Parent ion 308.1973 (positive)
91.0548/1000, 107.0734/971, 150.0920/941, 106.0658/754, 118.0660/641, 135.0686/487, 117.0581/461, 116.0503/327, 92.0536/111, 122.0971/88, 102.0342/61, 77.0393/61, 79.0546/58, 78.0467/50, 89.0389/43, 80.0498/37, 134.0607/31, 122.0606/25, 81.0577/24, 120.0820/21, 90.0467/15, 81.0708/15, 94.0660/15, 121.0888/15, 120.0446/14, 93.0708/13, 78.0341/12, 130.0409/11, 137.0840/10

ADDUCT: [M+H]+
FORMULA: C16H25N3O3
FRAGMENTS: 150.0920 C9H12NO+; 107.0734 C7H9N+; 91.0548 C7H7+
SMILES: COc1cc(C)c(CN2CCN(CCOC)C(=O)C2)c(C)n1
INSTRUMENT: Bruker timsTOF Pro 2
COLLISION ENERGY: 60 eV
CCS: 173.6
